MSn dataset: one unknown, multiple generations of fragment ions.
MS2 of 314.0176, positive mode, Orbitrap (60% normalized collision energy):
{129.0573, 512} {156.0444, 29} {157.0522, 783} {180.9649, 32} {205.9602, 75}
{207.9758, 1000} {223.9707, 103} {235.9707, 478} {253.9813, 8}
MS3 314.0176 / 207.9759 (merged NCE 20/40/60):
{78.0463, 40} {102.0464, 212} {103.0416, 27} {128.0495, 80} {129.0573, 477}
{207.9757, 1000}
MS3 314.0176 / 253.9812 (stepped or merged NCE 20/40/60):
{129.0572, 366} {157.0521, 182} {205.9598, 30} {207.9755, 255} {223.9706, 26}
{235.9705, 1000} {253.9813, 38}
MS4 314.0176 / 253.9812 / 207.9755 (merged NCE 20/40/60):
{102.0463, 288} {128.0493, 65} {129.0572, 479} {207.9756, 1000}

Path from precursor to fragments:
C16H13BrNO+, minus C7H6O gives C9H7BrN+
{"adduct": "[M+H]+", "formula": "C16H12BrNO", "smiles": "O=c1[nH]c2ccc(Br)cc2cc1Cc1ccccc1"}
